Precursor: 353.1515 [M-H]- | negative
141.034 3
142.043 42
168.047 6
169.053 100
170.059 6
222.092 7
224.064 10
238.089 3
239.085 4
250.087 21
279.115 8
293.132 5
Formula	C20H22N2O4
Precursor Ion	C20H21N2O4-
Fragments	293.132 C18H17N2O2-; 279.115 C17H15N2O2-; 250.087 C16H12NO2-; 222.092 C15H12NO-; 168.047 C11H6NO-
Smiles	COc1ccc(-c2cncc(C(=O)N3CCC(C(=O)O)CC3C)c2)cc1
Instrument	Bruker timsTOF Pro 2
Collision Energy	60 eV
Ccs	198.0
